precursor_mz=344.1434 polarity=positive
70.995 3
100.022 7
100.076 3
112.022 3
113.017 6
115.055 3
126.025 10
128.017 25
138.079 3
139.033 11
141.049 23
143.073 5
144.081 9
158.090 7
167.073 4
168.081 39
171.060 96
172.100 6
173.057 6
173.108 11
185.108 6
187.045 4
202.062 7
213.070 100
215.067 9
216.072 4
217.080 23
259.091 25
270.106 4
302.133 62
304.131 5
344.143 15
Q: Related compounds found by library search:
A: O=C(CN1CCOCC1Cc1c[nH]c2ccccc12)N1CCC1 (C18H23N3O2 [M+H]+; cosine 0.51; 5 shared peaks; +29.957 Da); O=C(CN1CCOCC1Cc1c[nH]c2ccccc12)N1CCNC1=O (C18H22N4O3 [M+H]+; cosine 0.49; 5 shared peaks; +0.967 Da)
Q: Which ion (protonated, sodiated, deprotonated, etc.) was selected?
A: [M+H]+
Q: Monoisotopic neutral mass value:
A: 343.1354
Q: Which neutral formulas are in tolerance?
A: C18H21N3O2S (+2.0 ppm), C11H24ClFN5O2P (+6.1 ppm), C7H18F5N7O3 (-8.8 ppm), C14H17N9S (+9.8 ppm); 60 CHNOPSFCl formulas within 10 ppm
Q: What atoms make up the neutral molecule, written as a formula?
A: C18H21N3O2S
Q: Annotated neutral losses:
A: C2H2O (ketene) to 302.133
Q: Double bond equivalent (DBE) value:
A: 10
Q: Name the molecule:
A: N-(4-{[(3-ethynylphenyl)(methyl)amino]methyl}-1,3-thiazol-2-yl)-N-(2-methoxyethyl)acetamide
Q: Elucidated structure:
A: CN(Cc1csc(N(CCOC)C(C)=O)n1)c1cccc(C#C)c1
Q: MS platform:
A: Bruker timsTOF Pro 2
Q: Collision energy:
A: 20/40/60 eV combined
Q: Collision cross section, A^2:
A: 176.7
